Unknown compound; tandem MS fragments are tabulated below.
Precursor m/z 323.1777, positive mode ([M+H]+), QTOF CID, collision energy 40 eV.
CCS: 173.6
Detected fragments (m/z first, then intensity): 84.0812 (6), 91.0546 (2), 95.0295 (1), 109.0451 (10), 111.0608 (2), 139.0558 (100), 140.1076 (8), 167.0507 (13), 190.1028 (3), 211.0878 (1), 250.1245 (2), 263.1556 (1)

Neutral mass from [M+H]+: 323.1777 - 1.0073 = 322.1704 Da.
10 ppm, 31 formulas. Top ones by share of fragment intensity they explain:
C10H23FN8OS +1.4 ppm, 100%
C17H23FN2O3 +3.6 ppm, 100%
C10H20F2N8O2 +8.4 ppm, 91%
Tie-break: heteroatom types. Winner C17H23FN2O3 (+3.6 ppm, RDBE 7); runner-up C10H23FN8OS needs more element kinds.
Identify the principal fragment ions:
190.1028 C12H13FN+, loss of C5H11NO3
167.0507 C9H8FO2+, loss of C8H16N2O
140.1076 C8H14NO+, loss of C9H10FNO2
139.0558 C8H8FO+, loss of C9H16N2O2
109.0451 C7H6F+, loss of C10H18N2O3; fluorobenzyl
84.0812 C5H10N+, loss of C12H14FNO3; tetrahydropyridinium (piperidine type)
Interpreted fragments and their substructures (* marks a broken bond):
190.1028 *C1CCCN(C(*)c2ccc(F)cc2)C1
167.0507 *C(C(=O)OC)c1ccc(F)cc1
140.1076 *CCCC(C*)NC(=O)CC
139.0558 *C(=O)C(*)c1ccc(F)cc1
The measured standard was methyl 2-(4-fluorophenyl)-2-(3-propanamidopiperidin-1-yl)acetate (C17H23FN2O3), SMILES CCC(=O)NC1CCCN(C(C(=O)OC)c2ccc(F)cc2)C1.
